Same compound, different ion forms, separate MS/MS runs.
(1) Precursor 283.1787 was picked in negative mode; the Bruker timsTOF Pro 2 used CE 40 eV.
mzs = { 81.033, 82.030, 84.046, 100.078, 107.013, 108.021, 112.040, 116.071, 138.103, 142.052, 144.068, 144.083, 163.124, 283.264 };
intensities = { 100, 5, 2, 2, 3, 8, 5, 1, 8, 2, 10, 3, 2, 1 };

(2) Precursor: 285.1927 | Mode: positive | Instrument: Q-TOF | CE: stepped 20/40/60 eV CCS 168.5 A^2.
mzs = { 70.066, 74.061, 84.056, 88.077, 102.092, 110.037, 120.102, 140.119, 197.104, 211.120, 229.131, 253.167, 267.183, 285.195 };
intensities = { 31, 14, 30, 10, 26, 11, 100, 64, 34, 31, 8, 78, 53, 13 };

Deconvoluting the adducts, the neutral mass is 284.1860 from 283.1787 as [M-H]-, 284.1854 from 285.1927 as [M+H]+.
FORMULA	C13H24N4O3
FRAGMENTS	from the [M-H]- precursor, 144.068 C6H10NO3-, 138.103 C7H12N3-, 112.040 C5H6NO2-, 108.021 C4H2N3O-, 81.033 C5H5O-
SMILES	COCCC(CO)NC(=O)Nc1cnn(C(C)(C)C)c1
